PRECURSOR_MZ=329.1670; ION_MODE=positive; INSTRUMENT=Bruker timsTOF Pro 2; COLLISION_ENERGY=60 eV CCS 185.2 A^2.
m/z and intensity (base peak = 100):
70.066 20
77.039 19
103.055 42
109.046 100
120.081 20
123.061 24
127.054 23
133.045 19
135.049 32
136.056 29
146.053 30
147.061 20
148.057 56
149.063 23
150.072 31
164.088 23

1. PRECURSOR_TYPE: [M+H]+
2. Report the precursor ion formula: C19H22FN2O2+
3. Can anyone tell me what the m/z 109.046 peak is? C7H6F+
4. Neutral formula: C19H21FN2O2
5. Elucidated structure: c1ccccc1NC(=O)C(C)N1CCOC(c2cccc(F)c2)C1
